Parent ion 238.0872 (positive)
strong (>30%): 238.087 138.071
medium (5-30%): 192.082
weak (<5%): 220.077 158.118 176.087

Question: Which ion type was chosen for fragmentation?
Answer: [M+H]+
Question: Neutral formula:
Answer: C12H12FNO3
Question: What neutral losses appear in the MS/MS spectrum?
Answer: H2O (water) to 220.077; CH2O2 (formic acid (or H2O + CO)) to 192.082
Question: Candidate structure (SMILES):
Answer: C(=O)(O)C1CC(=O)N(c2ccc(C)c(F)c2)C1
Question: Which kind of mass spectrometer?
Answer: Orbitrap ID-X
Question: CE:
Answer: 20% (normalized)
